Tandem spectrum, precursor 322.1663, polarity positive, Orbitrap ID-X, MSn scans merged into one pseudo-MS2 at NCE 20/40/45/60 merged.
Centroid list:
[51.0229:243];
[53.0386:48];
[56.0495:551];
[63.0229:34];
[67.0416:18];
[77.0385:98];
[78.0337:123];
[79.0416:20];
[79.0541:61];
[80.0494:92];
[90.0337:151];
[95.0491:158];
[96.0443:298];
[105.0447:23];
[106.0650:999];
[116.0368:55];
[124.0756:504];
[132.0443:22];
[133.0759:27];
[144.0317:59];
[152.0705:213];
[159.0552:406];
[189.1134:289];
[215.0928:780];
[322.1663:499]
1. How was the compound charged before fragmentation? [M+H]+
2. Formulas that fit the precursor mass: C18H19N5O (+0.2 ppm), C10H21ClFN9 (-0.7 ppm), C14H24FNO6 (+0.8 ppm), C12H24ClF4N3 (-1.4 ppm), C10H23N7O3S (+2.2 ppm); 13 CHNOPSFCl formulas within 5 ppm
3. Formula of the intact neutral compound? C18H19N5O
4. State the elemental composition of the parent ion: C18H20N5O+
5. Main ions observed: 215.0928 C11H11N4O+, 189.1134 C10H13N4+, 106.0650 C7H8N+, 90.0337 C6H4N+, 78.0337 C5H4N+
6. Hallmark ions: 77.0385 = phenyl
7. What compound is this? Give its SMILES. CCc1cccnc1C(=O)Nc1cccc(-c2nnc(C)n2C)c1
